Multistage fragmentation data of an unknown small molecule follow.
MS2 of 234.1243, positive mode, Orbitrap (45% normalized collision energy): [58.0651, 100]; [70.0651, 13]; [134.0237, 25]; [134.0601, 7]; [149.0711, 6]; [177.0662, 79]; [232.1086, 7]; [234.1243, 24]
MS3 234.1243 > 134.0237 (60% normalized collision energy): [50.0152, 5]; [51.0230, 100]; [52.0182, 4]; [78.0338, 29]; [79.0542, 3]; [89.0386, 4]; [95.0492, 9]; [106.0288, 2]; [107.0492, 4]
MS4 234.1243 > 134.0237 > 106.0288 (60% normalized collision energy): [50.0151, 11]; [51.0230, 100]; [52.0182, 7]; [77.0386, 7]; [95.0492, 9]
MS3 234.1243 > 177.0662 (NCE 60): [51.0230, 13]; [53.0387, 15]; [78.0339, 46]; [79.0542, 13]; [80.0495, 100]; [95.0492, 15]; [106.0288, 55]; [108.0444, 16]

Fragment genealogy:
C12H16N3O2+ -(C5H12N2)-> C7H4NO2+ -(CO)-> C6H4NO+
C12H16N3O2+ -(C3H7N)-> C9H9N2O2+
What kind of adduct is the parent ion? [M+H]+. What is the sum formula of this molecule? C12H15N3O2. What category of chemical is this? Diazinanes / Piperazines. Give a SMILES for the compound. O=c1[nH]c2cccc(N3CCN(C)CC3)c2o1. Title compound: Pardoprunox.
